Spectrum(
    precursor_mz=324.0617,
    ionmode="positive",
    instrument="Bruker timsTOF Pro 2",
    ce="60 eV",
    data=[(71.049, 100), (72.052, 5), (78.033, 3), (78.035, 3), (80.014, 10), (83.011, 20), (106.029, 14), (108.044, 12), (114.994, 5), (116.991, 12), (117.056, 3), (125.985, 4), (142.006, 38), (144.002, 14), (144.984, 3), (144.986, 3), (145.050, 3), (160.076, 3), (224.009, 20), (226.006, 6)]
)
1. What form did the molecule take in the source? [M+H]+
2. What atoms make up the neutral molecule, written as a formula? C13H13ClF3NO3
3. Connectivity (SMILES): O=C(Nc1ccc(OCC(F)(F)F)c(Cl)c1)C1CCCO1
4. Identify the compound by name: N-[3-chloro-4-(2,2,2-trifluoroethoxy)phenyl]oxolane-2-carboxamide
